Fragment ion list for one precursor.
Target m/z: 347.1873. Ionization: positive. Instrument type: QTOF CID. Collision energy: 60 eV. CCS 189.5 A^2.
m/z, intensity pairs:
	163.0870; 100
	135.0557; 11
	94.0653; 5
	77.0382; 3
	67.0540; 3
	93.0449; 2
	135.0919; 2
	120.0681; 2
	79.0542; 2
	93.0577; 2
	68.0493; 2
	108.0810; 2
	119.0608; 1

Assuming [M+H]+, what neutral mass results? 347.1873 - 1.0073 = 346.1800 Da.
Accurate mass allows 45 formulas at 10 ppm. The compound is C21H22N4O (+1.9 ppm, 13 rings plus double bonds).
My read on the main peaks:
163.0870 C9H11N2O+, loss of C12H12N2
135.0557 C7H7N2O+, loss of C14H16N2
94.0653 C6H8N+, loss of C15H15N3O
77.0382 C6H5+, loss of C15H18N4O; phenyl
These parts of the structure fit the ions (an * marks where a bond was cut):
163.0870 *C(=O)c1nn(C)c2c1CCCC2
94.0653 *Cc1cccnc1
77.0382 *c1ccccc1*
All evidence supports C21H22N4O with the connectivity Cn1nc(C(=O)Nc2ccccc2Cc2cccnc2)c2c1CCCC2.
